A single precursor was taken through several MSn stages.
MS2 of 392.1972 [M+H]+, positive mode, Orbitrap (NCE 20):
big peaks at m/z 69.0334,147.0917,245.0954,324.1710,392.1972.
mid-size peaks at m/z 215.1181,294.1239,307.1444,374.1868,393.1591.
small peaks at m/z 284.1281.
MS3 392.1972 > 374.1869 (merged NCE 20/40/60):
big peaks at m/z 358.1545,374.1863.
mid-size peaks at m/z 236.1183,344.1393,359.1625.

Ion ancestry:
C23H26N3O3+ -(H2O)-> C23H24N3O2+
- Formula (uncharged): C23H25N3O3
- Any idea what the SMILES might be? C1(NC(=O)C2CC2)=Nc2ccccc2N=C(CC)C1c1ccc(OC)c(OC)c1
